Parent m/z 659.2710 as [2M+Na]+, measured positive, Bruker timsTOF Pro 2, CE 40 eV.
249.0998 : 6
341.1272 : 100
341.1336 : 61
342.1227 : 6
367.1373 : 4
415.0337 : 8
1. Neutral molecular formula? C17H22N2O2S
2. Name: 6-[2-(propan-2-yl)thiomorpholine-4-carbonyl]-1,2,3,4-tetrahydroquinolin-2-one
3. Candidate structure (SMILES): CC(C)C1CN(C(=O)c2ccc3c(c2)CCC(=O)N3)CCS1
